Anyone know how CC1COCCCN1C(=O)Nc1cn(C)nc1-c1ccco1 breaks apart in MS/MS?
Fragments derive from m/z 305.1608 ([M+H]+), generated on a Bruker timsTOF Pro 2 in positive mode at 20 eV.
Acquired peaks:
strong (>30%): 116.1072 [C6H14NO+] 190.0614 [C9H8N3O2+]
medium (5-30%): 142.0859 [C7H12NO2+] 305.1608 [C15H21N4O3+]
weak (<5%): 84.0442 [C4H6NO+] 98.0967 [C6H12N+]
CCS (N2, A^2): 168.2
